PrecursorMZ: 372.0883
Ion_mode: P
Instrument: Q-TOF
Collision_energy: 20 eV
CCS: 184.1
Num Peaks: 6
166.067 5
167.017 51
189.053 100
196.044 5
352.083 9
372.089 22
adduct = [M+H]+
formula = C17H16F3NO3S
fragments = 352.083 C17H16F2NO3S+, 189.053 C9H8F3O+
neutral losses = FH (hydrogen fluoride) to 352.083
rdbe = 9
smiles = COc1ccc(CNC(=O)c2cc3c(s2)CCOC3)c(C(F)(F)F)c1
